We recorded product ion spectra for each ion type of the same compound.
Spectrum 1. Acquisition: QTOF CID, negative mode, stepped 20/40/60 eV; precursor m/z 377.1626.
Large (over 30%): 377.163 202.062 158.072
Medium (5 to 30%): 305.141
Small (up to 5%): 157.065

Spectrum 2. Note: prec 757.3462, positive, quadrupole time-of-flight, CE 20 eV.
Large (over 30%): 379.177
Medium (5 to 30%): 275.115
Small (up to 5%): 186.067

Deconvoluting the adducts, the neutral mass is 378.1699 from 377.1626 as [M-H]-, 378.1695 from 757.3462 as [2M+H]+.
1. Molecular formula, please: C21H22N4O3
2. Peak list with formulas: from the [2M+H]+ precursor, 379.177 C21H23N4O3+; 275.115 C13H15N4O3+
3. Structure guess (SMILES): C(C)(NC(=O)C(C)OC(=O)c1cccc(-c2n[nH]c(C)n2)c1)c1ccccc1
